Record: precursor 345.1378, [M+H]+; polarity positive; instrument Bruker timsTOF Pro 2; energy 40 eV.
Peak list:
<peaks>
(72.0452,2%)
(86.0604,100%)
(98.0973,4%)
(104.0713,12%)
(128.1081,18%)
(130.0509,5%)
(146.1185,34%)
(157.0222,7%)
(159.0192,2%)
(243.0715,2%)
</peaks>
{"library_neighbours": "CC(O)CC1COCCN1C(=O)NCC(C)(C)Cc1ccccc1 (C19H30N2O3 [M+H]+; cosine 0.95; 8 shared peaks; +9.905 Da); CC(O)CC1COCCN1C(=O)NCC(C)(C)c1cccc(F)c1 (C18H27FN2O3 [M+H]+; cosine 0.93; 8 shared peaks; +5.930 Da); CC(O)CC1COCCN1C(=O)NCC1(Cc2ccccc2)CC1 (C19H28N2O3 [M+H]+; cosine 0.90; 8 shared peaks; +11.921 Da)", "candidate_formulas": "C16H22ClFN2O3 (+0.7 ppm), C15H22FN2O4P (+1.2 ppm), C11H26Cl2N6S (-3.3 ppm); 70 CHNOPSFCl formulas within 10 ppm", "formula": "C16H22ClFN2O3", "precursor_ion": "C16H23ClFN2O3+", "fragments": "157.0222 C8H7ClF+, 146.1185 C7H16NO2+, 128.1081 C7H14NO+, 98.0973 C6H12N+, 86.0604 C4H8NO+", "smiles": "CC(O)CC1COCCN1C(=O)NCCc1c(F)cccc1Cl"}
